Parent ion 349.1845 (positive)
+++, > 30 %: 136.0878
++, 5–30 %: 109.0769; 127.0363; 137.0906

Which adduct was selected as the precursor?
[M+H]+
Candidate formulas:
C10H24ClF3N8 (+2.2 ppm), C8H23F3N10S (-2.2 ppm), C18H22F2N4O (+3.0 ppm), C14H27F3O6 (+3.6 ppm), C19H31Cl2F (-4.2 ppm); 42 CHNOPSFCl formulas within 10 ppm
Predicted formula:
C18H22F2N4O
Functional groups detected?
amide; secondary amine; benzene ring; pyrazole; aryl fluoride
Putative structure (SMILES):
CCCN(Cc1ccc(F)cc1F)C(=O)C1NCCc2c1cnn2C
Instrument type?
Bruker timsTOF Pro 2
CE:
40 eV
CCS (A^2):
182.9
